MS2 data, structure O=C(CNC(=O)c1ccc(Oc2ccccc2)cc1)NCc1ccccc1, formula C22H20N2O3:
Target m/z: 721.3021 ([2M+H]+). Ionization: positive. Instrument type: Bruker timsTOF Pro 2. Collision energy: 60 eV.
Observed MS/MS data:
91.054 7 C7H7+
108.081 3 C7H10N+
197.060 100 C13H9O2+
254.081 6 C15H12NO3+
Collision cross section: 275.7
